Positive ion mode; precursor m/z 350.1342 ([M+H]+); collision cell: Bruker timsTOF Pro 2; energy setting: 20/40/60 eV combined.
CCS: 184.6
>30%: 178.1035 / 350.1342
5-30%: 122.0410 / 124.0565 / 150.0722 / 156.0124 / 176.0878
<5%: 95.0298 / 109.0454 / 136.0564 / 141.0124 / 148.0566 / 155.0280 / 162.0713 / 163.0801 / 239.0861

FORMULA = C17H20FN3O2S
SMILES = c1(C(=O)NC2CCN(c3ccc(F)cc3)CC2)csc(COC)n1
NAME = N-[1-(4-fluorophenyl)piperidin-4-yl]-2-(methoxymethyl)-1,3-thiazole-4-carboxamide
